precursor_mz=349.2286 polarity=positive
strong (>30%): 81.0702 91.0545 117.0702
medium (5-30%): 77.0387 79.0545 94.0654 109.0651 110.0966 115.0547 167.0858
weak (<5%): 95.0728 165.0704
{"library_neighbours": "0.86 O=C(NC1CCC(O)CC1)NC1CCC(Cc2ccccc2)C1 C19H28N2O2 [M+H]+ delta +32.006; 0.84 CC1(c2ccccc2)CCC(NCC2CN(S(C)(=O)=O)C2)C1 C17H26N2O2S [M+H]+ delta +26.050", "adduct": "[M+H]+", "formula": "C23H28N2O", "fragments": "117.0702 C9H9+, 115.0547 C9H7+, 91.0545 C7H7+, 81.0702 C6H9+, 79.0545 C6H7+", "smiles": "O=C(NC(C)C(c1ccccc1)c1ccccc1)C1CC12CCNCC2", "instrument": "Bruker timsTOF Pro 2", "collision_energy": "60 eV", "ccs": "192.3"}
